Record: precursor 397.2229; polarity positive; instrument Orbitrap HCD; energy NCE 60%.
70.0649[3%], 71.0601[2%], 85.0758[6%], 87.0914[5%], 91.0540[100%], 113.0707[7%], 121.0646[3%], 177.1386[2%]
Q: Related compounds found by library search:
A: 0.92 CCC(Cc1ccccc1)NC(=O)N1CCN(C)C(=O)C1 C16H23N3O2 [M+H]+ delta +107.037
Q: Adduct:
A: [M+H]+
Q: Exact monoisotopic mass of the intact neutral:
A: 396.2161
Q: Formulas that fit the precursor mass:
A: C10H28F4N10S (+0.2 ppm), C12H26F2N10O3 (-0.3 ppm), C22H28N4O3 (-1.3 ppm), C14H30ClFN8O2 (-2.0 ppm), C19H37FO3S2 (-3.0 ppm); 32 CHNOPSFCl formulas within 5 ppm
Q: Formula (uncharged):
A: C22H28N4O3
Q: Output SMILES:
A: COc1cccc(CNC(=O)N2CCN(C(=O)N(C)Cc3ccccc3)CC2)c1
